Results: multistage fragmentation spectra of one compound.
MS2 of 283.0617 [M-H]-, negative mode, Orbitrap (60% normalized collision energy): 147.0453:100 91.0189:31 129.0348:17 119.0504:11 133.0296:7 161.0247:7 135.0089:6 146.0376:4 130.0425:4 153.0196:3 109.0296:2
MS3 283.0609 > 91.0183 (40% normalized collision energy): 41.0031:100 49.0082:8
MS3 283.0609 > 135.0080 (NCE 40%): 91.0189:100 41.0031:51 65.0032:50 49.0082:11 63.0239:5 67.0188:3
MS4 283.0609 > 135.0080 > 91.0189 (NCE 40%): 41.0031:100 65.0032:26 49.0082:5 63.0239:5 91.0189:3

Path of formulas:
C16H11O5- -(C10H8O4)-> C6H3O-
C16H11O5- -(C9H8O2)-> C7H3O3- -(CO2)-> C6H3O-
Provide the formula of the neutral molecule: C16H12O5
Is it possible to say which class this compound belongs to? Homoisoflavonoids
Canonical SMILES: O=C1C(=Cc2ccc(O)c(O)c2)COc2cc(O)ccc21
Proper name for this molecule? Sappanone a
Genus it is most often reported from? Biancaea
